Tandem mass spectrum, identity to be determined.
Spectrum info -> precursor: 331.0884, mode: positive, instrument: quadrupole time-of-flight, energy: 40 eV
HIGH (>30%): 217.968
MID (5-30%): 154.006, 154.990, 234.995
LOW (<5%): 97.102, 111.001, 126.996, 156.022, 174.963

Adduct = [M+H]+
Formula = C14H19ClN2O3S
Smiles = CC(C)C1(CNC(=O)c2ccc(S(N)(=O)=O)cc2Cl)CC1
